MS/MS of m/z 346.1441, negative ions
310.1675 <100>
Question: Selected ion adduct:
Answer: [M+Cl]-
Question: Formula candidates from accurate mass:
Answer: C17H21N5O (+0.3 ppm), C13H26FNO6 (+0.9 ppm), C17H29NS2 (+1.8 ppm); 9 CHNOPSFCl formulas within 5 ppm
Question: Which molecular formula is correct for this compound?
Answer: C17H21N5O
Question: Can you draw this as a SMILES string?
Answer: O=C(N1CCC(c2nn[nH]n2)C1)C1(c2ccccc2)CCCC1
Question: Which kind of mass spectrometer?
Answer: Orbitrap ID-X
Question: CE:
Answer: 20% (normalized)
